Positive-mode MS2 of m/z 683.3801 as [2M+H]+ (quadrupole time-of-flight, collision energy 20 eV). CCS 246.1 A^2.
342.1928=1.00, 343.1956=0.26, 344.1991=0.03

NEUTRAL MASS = 341.1852
FORMULA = C18H23N5O2
